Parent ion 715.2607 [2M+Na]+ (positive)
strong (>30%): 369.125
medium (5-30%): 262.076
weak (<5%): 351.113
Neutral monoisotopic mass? 346.1351
Anyone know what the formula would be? C18H22N2O3S
Give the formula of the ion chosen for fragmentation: C36H44N4NaO6S2+
MS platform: Bruker timsTOF Pro 2
Energy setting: stepped 20/40/60 eV
Collision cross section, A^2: 254.6
